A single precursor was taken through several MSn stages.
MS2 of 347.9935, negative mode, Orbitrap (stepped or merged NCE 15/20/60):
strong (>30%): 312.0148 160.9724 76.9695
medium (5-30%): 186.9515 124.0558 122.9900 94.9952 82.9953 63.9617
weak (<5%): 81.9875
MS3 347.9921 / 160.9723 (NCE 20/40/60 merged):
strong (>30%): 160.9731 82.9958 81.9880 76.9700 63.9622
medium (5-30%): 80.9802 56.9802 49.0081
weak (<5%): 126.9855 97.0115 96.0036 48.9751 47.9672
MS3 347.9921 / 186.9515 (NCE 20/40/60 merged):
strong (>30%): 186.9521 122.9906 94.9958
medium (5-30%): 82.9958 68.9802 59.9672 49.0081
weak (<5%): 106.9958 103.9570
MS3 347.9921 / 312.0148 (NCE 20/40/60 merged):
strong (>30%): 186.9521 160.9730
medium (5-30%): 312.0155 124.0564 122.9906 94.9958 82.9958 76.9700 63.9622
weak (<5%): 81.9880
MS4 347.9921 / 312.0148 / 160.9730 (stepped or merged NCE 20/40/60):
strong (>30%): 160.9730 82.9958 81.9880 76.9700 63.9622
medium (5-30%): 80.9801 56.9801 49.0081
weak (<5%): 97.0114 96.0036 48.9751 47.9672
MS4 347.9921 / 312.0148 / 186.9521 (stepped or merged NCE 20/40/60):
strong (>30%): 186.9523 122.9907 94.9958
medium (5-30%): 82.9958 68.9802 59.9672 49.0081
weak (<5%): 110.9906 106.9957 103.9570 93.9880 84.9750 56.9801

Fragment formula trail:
C13H12ClFNO3S2-, minus ClH gives C13H11FNO3S2-, minus C8H6FNO gives C5H5O2S2-
C13H12ClFNO3S2-, minus ClH gives C13H11FNO3S2-, minus C7H8FN gives C6H3O3S2-
1. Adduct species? [M+Cl]-
2. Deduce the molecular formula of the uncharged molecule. C13H12FNO3S2
3. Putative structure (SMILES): Cc1ccc(F)cc1NC(=O)CS(=O)(=O)c1cccs1
